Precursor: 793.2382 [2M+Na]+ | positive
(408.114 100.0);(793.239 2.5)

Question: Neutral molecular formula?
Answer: C20H17F2N3O3
Question: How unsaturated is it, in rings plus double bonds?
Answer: 13
Question: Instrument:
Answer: Bruker timsTOF Pro 2
Question: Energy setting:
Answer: stepped 20/40/60 eV
Question: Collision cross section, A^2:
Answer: 269.6
